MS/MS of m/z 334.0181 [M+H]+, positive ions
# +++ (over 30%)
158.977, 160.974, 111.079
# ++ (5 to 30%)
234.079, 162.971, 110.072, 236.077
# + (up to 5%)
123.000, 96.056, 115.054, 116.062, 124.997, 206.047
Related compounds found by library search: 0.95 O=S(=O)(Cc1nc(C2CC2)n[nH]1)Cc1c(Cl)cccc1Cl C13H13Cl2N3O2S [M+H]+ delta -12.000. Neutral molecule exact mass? 333.0106. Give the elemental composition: C12H13Cl2N3O2S. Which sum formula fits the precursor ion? C12H14Cl2N3O2S+. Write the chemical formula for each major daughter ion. 158.977 C7H5Cl2+, 123.000 C7H4Cl+, 110.072 C5H8N3+. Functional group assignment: sulfone, benzene ring, aryl chloride. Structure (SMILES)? CCc1nc(CS(=O)(=O)Cc2c(Cl)cccc2Cl)n[nH]1. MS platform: Bruker timsTOF Pro 2. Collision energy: 40 eV. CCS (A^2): 170.3.
